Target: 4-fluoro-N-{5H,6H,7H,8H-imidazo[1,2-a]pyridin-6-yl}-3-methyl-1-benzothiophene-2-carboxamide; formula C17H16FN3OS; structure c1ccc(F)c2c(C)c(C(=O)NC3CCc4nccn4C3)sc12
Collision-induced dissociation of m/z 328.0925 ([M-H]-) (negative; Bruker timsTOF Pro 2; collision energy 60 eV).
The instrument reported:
165.018;100 [C9H6FS-]
164.011;52 [C9H5FS-]
145.012;36 [C9H5S-]
119.030;32
133.046;15
70.996;7
99.024;6
144.004;5
101.039;3
CCS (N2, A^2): 178.9
